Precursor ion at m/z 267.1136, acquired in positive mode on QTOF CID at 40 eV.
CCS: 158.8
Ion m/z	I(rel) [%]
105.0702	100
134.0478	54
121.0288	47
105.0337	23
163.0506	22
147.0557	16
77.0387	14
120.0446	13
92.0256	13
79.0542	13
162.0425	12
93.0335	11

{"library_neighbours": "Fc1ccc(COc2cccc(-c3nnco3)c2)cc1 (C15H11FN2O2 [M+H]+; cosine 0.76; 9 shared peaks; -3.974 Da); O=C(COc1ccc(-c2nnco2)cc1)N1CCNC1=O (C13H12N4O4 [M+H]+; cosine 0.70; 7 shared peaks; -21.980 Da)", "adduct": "[M+H]+", "formula": "C16H14N2O2", "smiles": "Cc1ccccc1COc1cccc(-c2nnco2)c1"}
